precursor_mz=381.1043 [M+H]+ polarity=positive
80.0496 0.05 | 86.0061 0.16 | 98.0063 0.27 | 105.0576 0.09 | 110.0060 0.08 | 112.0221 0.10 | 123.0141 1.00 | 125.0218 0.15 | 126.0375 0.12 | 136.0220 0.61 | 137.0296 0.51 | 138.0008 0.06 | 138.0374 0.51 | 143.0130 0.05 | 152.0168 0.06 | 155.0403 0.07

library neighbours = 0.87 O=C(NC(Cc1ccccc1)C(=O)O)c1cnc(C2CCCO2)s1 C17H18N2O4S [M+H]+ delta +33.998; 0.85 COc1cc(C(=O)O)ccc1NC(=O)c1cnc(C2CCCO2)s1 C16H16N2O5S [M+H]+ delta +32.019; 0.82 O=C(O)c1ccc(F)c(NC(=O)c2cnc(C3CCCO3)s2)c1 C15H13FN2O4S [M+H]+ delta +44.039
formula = C18H21ClN2O3S
fragments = 138.0374 C7H8NS+, 136.0220 C7H6NS+, 123.0141 C6H5NS+
smiles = CC(C)COc1ccc(NC(=O)c2cnc(C3CCCO3)s2)cc1Cl
name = N-[3-chloro-4-(2-methylpropoxy)phenyl]-2-(oxolan-2-yl)-1,3-thiazole-5-carboxamide
instrument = Bruker timsTOF Pro 2
collision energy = 60 eV
ccs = 194.9
